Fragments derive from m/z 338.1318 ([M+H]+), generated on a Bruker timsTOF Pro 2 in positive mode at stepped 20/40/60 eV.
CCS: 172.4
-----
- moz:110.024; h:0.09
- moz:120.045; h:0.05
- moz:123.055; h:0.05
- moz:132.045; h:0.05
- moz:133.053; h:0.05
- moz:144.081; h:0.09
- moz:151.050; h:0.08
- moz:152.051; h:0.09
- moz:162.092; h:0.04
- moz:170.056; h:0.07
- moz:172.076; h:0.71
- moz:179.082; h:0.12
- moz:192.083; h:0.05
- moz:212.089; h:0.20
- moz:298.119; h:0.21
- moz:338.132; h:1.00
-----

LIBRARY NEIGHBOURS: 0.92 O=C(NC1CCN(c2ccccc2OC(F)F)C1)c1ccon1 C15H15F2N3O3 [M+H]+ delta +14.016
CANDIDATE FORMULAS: C11H15N9O4 (-0.5 ppm), C16H17F2N3O3 (+2.2 ppm), C10H19N5O8 (+3.4 ppm), C10H19F4N3O5 (-4.6 ppm), C10H20ClN7O4 (-6.0 ppm); 59 CHNOPSFCl formulas within 10 ppm
FORMULA: C16H17F2N3O3
FRAGMENTS: 298.119 C16H16N3O3+; 212.089 C11H12F2NO+; 172.076 C11H10NO+
RDBE: 9
SMILES: Cc1cc(C(=O)NC2CCN(c3ccccc3OC(F)F)C2)no1
